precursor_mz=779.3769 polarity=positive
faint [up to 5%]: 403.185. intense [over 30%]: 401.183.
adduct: [2M+Na]+
formula: C23H26N2O3
rdbe: 12
instrument: Bruker timsTOF Pro 2
collision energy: 60 eV
ccs: 267.4
